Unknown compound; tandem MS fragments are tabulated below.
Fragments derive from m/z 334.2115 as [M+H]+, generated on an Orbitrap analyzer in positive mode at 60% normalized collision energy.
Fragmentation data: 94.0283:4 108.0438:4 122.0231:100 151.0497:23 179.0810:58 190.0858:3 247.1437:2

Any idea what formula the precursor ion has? C18H28N3O3+. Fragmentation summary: 179.0810 C9H11N2O2+, 151.0497 C7H7N2O2+, 122.0231 C6H4NO2+, 108.0438 C6H6NO+, 94.0283 C5H4NO+. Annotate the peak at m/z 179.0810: C9H11N2O2+. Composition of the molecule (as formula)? C18H27N3O3. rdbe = 7. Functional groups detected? amide; tertiary amine; pyridine; morpholine. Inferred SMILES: C1COCCN1CCCNC(=O)c1ccnc(OC2CCCC2)c1.
